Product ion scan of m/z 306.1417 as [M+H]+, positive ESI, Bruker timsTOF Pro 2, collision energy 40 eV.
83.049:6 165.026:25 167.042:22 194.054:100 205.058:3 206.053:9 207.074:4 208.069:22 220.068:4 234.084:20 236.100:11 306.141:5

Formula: C16H17F2N3O
Fragments: 234.084 C12H10F2N3+; 208.069 C10H8F2N3+; 194.054 C9H6F2N3+; 167.042 C8H5F2N2+; 165.026 C8H3F2N2+
Smiles: Fc1cc2ncc(N(CC3CCOC3)C3CC3)nc2cc1F
